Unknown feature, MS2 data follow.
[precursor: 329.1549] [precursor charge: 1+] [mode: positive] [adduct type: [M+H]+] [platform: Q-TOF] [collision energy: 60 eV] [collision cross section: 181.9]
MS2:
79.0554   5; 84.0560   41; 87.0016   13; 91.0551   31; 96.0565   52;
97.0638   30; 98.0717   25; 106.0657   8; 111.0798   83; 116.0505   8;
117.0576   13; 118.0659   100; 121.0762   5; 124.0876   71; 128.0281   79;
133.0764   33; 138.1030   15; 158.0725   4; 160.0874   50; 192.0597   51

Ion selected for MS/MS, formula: C16H21N6S+
Looking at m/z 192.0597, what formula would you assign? C9H10N3S+
Provide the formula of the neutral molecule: C16H20N6S
Unsaturation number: 10
Substructure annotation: thioether; benzene ring
Molecular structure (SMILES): CCCn1c(C)nnc1CSc1nnc(-c2ccc(C)cc2)[nH]1
